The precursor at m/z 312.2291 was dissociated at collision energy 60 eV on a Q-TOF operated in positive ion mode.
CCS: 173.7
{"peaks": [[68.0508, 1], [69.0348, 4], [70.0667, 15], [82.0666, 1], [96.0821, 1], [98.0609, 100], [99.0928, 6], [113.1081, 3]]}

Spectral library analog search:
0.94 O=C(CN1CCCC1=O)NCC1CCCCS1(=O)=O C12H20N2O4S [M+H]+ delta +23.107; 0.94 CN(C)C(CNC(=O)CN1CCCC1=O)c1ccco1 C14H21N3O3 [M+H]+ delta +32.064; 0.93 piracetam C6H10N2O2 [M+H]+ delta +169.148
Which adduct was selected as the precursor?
[M+H]+
Which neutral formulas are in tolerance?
C13H30FN3O4 (-0.7 ppm), C16H29N3O3 (+3.0 ppm), C14H26FN7 (-5.0 ppm), C10H30N7O2P (+6.3 ppm), C11H27F2N7O (-8.6 ppm); 12 CHNOPSFCl formulas within 10 ppm
From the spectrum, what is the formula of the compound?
C16H29N3O3
State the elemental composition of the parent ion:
C16H30N3O3+
Fingerprint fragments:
70.0667 = pyrrolinium (proline/pyrrolidine immonium)
Connectivity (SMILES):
CC(C)(C)C(O)CN1CCN(C(=O)CN2CCCC2=O)CC1
